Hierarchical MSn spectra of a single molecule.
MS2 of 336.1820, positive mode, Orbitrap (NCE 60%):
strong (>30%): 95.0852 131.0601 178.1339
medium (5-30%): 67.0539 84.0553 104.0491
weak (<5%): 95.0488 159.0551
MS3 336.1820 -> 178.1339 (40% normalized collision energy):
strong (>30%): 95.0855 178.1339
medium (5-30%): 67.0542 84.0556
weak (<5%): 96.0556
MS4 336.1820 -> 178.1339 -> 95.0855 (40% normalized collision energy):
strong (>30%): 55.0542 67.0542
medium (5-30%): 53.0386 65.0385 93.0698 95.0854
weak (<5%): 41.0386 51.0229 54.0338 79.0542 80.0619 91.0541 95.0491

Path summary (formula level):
C19H22N5O+ -(C9H6N2O)-> C10H16N3+ -(C3H5N3)-> C7H11+
{"adduct": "[M+H]+", "formula": "C19H21N5O", "smiles": "O=C(Cc1[nH]nc2ccccc12)Nc1cc(C2CC3CCC2C3)[nH]n1"}
